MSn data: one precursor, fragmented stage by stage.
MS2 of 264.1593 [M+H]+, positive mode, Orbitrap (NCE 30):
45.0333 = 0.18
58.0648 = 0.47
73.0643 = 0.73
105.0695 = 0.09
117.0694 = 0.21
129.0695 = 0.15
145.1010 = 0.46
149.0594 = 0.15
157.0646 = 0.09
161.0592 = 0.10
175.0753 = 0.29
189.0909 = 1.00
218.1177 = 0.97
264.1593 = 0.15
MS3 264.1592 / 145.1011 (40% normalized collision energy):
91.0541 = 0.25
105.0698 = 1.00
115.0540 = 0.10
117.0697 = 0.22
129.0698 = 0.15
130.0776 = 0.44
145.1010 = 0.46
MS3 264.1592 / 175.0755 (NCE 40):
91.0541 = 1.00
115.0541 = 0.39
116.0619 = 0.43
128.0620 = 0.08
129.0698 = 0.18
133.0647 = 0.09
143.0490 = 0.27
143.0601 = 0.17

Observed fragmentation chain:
C15H22NO3+, minus C4H9NO3 gives C11H13+
C15H22NO3+, minus C4H11NO gives C11H11O2+
{"formula": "C15H21NO3", "smiles": "CCOC1CCNC(c2ccc(C(=O)OC)cc2)C1"}
